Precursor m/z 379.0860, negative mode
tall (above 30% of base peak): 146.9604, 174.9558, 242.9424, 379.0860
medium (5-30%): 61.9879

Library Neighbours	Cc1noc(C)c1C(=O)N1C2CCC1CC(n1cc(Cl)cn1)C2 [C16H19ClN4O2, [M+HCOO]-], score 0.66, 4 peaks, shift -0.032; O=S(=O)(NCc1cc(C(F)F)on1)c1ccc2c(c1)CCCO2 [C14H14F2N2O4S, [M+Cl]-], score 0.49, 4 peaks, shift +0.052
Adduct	[M+Cl]-
Formula	C18H17FN2O4
Smiles	O=C(NCc1ccc(F)cc1)NCC(O)c1ccc(-c2ccco2)o1
Instrument	Orbitrap ID-X
Collision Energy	merged NCE 15/20/60
